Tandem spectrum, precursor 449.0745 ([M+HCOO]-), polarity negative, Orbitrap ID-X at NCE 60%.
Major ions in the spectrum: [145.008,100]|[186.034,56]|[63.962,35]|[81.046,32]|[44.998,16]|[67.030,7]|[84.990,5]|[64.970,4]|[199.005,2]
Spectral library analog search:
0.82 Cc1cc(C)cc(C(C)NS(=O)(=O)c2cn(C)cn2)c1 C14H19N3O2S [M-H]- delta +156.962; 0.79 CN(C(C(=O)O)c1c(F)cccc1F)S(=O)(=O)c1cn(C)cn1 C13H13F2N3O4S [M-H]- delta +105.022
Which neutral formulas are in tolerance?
C21H16N4OS2 (-0.6 ppm), C15H15F3N4O4S (-0.8 ppm), C18H17N2O7P (-2.6 ppm), C10H18F2N6O5S2 (+3.7 ppm), C19H7F3N8 (+4.3 ppm); 128 CHNOPSFCl formulas within 5 ppm
What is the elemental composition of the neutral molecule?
C15H15F3N4O4S
Double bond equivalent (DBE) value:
9
Proposed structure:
Cn1cnc(S(=O)(=O)NC2CCN(c3cccc(OC(F)(F)F)c3)C2=O)c1
